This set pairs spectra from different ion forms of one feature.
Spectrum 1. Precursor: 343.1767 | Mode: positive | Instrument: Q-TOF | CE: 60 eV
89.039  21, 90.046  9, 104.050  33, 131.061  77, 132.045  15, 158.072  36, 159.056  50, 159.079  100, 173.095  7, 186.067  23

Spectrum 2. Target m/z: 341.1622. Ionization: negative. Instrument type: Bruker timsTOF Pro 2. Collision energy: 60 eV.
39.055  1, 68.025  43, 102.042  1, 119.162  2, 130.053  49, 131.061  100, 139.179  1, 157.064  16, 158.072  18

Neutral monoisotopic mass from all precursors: 342.1694 from 343.1767 as [M+H]+, 342.1695 from 341.1622 as [M-H]-.
Proposed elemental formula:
C18H22N4O3
For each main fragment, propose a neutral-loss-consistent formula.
from the [M-H]- precursor, 158.072 C9H8N3-; 68.025 C2H2N3-
Please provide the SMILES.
n1cnn(-c2ccc(C(=O)N3CCCCC3CCC(=O)O)c(C)c2)c1
Identified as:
3-{1-[2-methyl-4-(1H-1,2,4-triazol-1-yl)benzoyl]piperidin-2-yl}propanoic acid
